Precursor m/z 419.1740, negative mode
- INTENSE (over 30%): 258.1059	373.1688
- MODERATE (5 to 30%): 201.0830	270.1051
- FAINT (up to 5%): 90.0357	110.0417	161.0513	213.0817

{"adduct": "[M+HCOO]-", "neutral_mass": "374.1754", "formula": "C19H23FN4O3", "neutral_losses": "CH2O2 (formic acid from the adduct) to 373.1688", "smiles": "CN1C(=O)CC(CNC(=O)C(C)OC)C1c1cnn(-c2ccc(F)cc2)c1", "instrument": "Bruker timsTOF Pro 2", "collision_energy": "stepped 20/40/60 eV", "ccs": "198.4"}
